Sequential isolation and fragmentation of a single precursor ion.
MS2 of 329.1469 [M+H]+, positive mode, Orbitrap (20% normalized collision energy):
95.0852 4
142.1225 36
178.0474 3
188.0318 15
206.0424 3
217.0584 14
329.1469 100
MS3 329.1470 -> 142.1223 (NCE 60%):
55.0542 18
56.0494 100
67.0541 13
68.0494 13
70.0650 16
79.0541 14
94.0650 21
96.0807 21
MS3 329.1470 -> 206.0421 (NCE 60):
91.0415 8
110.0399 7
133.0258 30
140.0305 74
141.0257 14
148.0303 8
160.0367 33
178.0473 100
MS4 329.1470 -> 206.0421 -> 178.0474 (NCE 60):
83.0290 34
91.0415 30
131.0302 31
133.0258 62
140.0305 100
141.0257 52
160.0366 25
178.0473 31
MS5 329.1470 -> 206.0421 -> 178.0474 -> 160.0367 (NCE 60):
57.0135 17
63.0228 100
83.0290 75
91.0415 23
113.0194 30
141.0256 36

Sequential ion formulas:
C16H20F3N2O2+ -(C8H4F3NO)-> C8H16NO+
- From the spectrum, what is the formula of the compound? C16H19F3N2O2
- Structure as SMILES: O=C(Cc1cc(C(F)(F)F)ccn1)N1CC(C2CCOCC2)C1
